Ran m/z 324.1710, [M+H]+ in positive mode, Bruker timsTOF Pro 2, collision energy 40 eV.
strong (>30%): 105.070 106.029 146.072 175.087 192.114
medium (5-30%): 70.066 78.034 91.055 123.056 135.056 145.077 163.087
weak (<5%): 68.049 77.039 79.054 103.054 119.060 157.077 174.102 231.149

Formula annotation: C19H21N3O2. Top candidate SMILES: C1CN(C(=O)CCc2ccccc2)CC1NC(=O)c1ccccn1.
